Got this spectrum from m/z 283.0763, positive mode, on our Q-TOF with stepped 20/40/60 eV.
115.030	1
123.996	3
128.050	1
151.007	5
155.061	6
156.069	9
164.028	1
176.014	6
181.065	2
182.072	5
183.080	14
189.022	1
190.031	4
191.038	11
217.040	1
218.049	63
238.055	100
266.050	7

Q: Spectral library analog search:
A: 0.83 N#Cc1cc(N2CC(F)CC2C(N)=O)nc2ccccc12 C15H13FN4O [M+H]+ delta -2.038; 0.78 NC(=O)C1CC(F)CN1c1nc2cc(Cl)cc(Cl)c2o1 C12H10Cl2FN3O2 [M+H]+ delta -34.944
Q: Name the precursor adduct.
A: [M+H]+
Q: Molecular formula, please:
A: C12H12ClFN4O
Q: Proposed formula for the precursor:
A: C12H13ClFN4O+
Q: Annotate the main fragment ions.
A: 266.050 C12H10ClFN3O+, 238.055 C11H10ClFN3+
Q: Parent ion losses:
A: H3N (ammonia) to 266.050; CH3NO (formamide (or NH3 + CO)) to 238.055
Q: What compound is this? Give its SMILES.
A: Cc1c(Cl)cnc(N2CC(F)CC2C(N)=O)c1C#N
